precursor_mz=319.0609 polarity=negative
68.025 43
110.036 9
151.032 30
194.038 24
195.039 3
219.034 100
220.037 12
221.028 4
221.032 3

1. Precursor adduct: [M-H]-
2. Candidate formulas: C14H13ClN4O3 (+1.7 ppm), C7H15F3N6OS2 (-6.0 ppm), C12H12ClF3N4O (+9.4 ppm); 90 CHNOPSFCl formulas within 10 ppm
3. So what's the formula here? C14H13ClN4O3
4. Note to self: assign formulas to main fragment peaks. 194.038 C10H9ClNO-, 151.032 C9H8Cl-, 110.036 C4H4N3O-, 68.025 C2H2N3-
5. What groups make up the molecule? carboxylic acid, amide, benzene ring, aryl chloride
6. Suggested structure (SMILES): n1(CC(=O)O)cnc(NC(=O)C2CC2c2ccccc2Cl)n1
7. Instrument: Bruker timsTOF Pro 2
8. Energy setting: 40 eV
9. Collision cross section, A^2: 172.5
